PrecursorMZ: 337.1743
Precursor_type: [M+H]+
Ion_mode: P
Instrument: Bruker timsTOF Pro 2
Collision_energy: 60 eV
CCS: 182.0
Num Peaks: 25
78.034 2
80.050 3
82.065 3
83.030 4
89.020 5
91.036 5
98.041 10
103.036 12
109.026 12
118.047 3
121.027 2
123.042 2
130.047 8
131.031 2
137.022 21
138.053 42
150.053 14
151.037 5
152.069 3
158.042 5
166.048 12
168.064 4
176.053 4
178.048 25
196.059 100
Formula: C15H23F3N2O3
Smiles: O=C(CN1CC(C(=O)O)C(C(F)(F)F)C1)NCC1CCCCC1
